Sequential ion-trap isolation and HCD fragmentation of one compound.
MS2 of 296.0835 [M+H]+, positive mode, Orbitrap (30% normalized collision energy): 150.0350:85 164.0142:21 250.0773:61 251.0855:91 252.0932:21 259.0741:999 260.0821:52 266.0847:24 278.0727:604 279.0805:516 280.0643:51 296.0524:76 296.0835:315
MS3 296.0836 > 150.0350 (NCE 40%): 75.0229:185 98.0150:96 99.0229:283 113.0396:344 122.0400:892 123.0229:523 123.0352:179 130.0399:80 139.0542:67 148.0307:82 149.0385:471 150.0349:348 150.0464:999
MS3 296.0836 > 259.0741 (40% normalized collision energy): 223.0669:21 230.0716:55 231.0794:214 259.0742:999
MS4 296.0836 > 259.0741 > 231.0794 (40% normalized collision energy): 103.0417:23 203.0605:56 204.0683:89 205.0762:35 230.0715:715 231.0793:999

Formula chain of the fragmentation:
C16H11FN3O2+ -(C8H6N2O)-> C8H5FNO+
C16H11FN3O2+ -(FH2O)-> C16H9N3O+ -(CO)-> C15H9N3+
- Suggest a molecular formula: C16H10FN3O2
- Assigned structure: O=Nc1c(-c2c(O)[nH]c3ccc(F)cc23)[nH]c2ccccc12
- So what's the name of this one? 5'-fluoroindirubinoxime
